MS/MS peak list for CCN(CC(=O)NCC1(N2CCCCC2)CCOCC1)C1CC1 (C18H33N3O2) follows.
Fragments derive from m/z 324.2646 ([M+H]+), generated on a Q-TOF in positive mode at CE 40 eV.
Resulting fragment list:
Intense (above 30% of base peak) | 98.097 [C6H12N+]
Moderate (5-30%) | 86.097 [C5H12N+], 239.176 [C13H23N2O2+]
Faint (below 5%) | 97.065 [C6H9O+], 100.113 [C6H14N+], 154.123 [C9H16NO+], 209.165 [C12H21N2O+]
